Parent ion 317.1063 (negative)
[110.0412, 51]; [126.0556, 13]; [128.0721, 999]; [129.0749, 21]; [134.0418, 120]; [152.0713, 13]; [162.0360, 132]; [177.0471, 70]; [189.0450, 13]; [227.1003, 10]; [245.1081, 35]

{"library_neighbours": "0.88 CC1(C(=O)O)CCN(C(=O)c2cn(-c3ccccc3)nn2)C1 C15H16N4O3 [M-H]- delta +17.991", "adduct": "[M-H]-", "candidate_formulas": "C9H21Cl2FN6O (-0.7 ppm), C15H15FN4O3 (+2.4 ppm), C13H17F3N4S (+3.1 ppm), C13H25Cl2FO3 (-9.1 ppm); 60 CHNOPSFCl formulas within 10 ppm", "formula": "C15H15FN4O3", "fragments": "128.0721 C6H10NO2-", "smiles": "CC1(C(=O)O)CCN(C(=O)c2cn(-c3ccc(F)cc3)nn2)C1", "instrument": "Bruker timsTOF Pro 2", "collision_energy": "40 eV", "ccs": "181.2"}
